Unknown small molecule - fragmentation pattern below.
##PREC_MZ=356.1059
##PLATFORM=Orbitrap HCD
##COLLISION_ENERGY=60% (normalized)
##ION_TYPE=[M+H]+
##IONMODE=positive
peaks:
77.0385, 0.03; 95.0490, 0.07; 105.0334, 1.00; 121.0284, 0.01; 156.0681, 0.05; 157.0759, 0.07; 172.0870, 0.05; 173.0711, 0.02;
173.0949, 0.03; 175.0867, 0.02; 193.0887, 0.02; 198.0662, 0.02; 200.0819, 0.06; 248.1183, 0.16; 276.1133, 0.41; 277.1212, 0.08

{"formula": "C18H17N3O3S", "groups": "amide, benzene ring, imidazole", "smiles": "Cn1ccnc1-c1cccc(NC(=O)c2ccc(S(C)(=O)=O)cc2)c1"}
